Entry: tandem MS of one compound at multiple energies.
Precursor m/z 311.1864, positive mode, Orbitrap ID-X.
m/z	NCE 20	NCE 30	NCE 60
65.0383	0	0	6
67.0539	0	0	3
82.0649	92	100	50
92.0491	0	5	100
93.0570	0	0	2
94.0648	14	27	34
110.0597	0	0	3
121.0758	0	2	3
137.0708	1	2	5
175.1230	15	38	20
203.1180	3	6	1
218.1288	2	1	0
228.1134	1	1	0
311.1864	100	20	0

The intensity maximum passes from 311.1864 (C18H23N4O+) at low energy to 92.0491 (C6H6N+) at high energy.
Adduct: [M+H]+
Fragments: 175.1230 C11H15N2+, 94.0648 C6H8N+, 92.0491 C6H6N+, 82.0649 C5H8N+
Formula: C18H22N4O
Smiles: C1CC(n2nc(C3CC3)ccc2=O)CCN1Cc1cccnc1
